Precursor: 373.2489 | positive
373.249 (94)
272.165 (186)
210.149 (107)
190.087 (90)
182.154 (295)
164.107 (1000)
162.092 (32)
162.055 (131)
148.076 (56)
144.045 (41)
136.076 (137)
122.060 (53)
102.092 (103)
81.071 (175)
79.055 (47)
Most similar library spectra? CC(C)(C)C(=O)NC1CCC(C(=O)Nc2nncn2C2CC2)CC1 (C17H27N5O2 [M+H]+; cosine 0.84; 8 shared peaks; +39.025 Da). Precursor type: [M+H]+. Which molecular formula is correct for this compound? C22H32N2O3. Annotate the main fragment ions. 272.165 C17H22NO2+, 182.154 C11H20NO+, 164.107 C10H14NO+. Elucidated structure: CC1CCN(C(=O)C2CCC(NC(=O)C(C)(C)C)CC2)c2c(O)cccc21. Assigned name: N-[4-(8-hydroxy-4-methyl-1,2,3,4-tetrahydroquinoline-1-carbonyl)cyclohexyl]-2,2-dimethylpropanamide. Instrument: Bruker timsTOF Pro 2. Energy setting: 20/40/60 eV combined. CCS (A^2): 200.2.
